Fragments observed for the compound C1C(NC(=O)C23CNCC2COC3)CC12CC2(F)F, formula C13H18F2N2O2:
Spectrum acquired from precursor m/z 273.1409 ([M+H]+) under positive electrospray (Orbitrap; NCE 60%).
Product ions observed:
abundant (above 30% of base peak): [83.0491 / 44.0495 [C2H6N+] / 111.0440 / 82.0650 / 55.0542 [C4H7+] / 67.0541]
less abundant (5-30%): [97.0448 / 94.0651]
